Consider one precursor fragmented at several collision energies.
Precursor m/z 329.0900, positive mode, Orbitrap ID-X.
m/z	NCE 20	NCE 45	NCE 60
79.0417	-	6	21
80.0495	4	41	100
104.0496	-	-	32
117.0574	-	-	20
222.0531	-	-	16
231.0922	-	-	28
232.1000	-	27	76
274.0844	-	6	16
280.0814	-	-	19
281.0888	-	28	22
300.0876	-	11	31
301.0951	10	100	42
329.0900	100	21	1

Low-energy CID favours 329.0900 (C18H12F3N2O+), whereas high-energy CID favours 80.0495 (C5H6N+).
Q: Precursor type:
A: [M+H]+
Q: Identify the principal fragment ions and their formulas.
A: 301.0951 C17H12F3N2+, 300.0876 C17H11F3N2+, 281.0888 C17H11F2N2+, 232.1000 C16H12N2+, 231.0922 C16H11N2+, 222.0531 C12H7F3N+, 104.0496 C7H6N+, 80.0495 C5H6N+
Q: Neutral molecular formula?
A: C18H11F3N2O
Q: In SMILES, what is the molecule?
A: O=C(C=Cc1ccc2ccc(C(F)(F)F)cc2n1)c1ccncc1
